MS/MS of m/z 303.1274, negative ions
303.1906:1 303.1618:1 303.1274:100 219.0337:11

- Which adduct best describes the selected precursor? [M]-
- Which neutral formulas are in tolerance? C17H18FNO3 (-0.7 ppm), C9H20ClF2N5O2 (-1.7 ppm), C10H15F2N7O2 (+4.4 ppm); 18 CHNOPSFCl formulas within 5 ppm
- Neutral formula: C17H18FNO3
- Elemental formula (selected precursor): C17H18FNO3-
- Which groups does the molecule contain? ester, benzene ring, aryl fluoride
- Putative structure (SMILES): O=C(CC1CCCC1)OCc1cc(-c2ccc(F)cc2)on1
- Instrument: Orbitrap ID-X
- Energy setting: NCE 20
